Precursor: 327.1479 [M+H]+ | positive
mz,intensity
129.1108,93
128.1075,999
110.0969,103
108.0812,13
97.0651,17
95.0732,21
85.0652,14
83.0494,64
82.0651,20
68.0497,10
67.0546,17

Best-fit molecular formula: C16H23ClN2O3
What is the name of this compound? N-(4-chloro-2-methoxy-5-methylphenyl)-2-[4-(hydroxymethyl)piperidin-1-yl]acetamide
Report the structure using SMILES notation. COc1cc(Cl)c(C)cc1NC(=O)CN1CCC(CO)CC1
Which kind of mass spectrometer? Bruker timsTOF Pro 2
Collision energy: 40 eV
Collision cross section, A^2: 186.0
